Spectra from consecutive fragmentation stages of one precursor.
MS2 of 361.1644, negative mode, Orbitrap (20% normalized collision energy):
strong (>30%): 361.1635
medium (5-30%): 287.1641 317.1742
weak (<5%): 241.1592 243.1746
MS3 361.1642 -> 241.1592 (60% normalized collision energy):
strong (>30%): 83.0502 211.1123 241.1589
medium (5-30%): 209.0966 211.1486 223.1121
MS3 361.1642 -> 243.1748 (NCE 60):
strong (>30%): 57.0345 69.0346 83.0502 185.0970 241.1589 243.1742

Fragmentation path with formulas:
C20H25O6- -(C3H4O5)-> C17H21O-
C20H25O6- -(C3H2O5)-> C17H23O-
{"adduct": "[M-H]-", "formula": "C20H26O6", "class": "Lipids and lipid-like molecules > Prenol lipids > Terpene lactones", "smiles": "CC1CCC23COC(=O)C2=CC(O)CC3C1(C)CCC1=CC(=O)OC1O"}
